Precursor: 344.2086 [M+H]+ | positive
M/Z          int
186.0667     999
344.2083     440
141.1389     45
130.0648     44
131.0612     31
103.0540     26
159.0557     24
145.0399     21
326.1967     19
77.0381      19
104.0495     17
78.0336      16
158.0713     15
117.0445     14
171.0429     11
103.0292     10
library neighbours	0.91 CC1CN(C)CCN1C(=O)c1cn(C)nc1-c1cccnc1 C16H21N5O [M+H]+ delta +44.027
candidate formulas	C12H31Cl2N7 (-1.4 ppm), C18H25N5O2 (+1.5 ppm), C13H31FN3O4P (-6.7 ppm), C13H23F2N9 (-9.1 ppm), C10H26FN7O5 (+9.8 ppm); 29 CHNOPSFCl formulas within 10 ppm
formula	C18H25N5O2
smiles	c1(-c2cccnc2)nn(C)cc1C(=O)N1CCN(CC(O)CC)CC1
instrument	Bruker timsTOF Pro 2
collision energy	20/40/60 eV combined
ccs	180.0
